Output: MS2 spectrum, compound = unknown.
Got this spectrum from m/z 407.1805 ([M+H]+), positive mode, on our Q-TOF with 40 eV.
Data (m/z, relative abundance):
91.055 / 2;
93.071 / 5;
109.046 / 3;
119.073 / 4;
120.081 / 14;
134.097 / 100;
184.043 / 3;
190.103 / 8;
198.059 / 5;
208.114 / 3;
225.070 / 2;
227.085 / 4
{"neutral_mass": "406.1726", "precursor_ion": "C21H28FN2O3S+", "fragments": "198.059 C9H12NO2S+; 190.103 C12H13FN+; 120.081 C8H10N+", "diagnostic_ions": "109.046 = fluorobenzyl", "formula": "C21H27FN2O3S", "rdbe": "9", "smiles": "Cc1ccc(S(=O)(=O)N2CCC(O)(Cc3ccccc3F)CC2)cc1N(C)C"}
